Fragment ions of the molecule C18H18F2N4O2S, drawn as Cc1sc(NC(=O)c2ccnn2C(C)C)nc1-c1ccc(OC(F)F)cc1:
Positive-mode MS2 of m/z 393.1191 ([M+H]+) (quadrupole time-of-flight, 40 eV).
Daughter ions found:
major, >30%: 95.024 [C4H3N2O+],257.056 [C11H11F2N2OS+]. moderate, 5-30%: 137.071 [C7H9N2O+],215.028,283.035 [C12H9F2N2O2S+],333.062 [C15H11F2N4OS+],351.073 [C15H13F2N4O2S+]. minor, <5%: 189.049.
Ion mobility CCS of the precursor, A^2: 198.8
